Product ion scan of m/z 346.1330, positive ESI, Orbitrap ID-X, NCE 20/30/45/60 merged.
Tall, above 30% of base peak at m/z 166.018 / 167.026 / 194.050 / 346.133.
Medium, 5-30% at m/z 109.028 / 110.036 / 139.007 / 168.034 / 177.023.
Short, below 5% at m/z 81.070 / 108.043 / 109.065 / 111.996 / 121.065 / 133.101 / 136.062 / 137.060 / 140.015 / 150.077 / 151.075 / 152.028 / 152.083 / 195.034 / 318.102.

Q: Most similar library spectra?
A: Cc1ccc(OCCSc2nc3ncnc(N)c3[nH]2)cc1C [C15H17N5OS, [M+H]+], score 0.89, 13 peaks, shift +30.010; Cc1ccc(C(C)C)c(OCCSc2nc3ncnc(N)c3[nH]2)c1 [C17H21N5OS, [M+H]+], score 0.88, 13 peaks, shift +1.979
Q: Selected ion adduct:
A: [M+H]+
Q: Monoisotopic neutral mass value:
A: 345.1259
Q: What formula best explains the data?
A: C16H19N5O2S
Q: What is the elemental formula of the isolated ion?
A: C16H20N5O2S+
Q: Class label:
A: Purines and purine derivatives
Q: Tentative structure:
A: CCCOc1ccc(OCCSc2nc3ncnc(N)c3[nH]2)cc1
Q: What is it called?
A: 8-{[2-(4-propoxyphenoxy)ethyl]sulfanyl}-9H-purin-6-amine
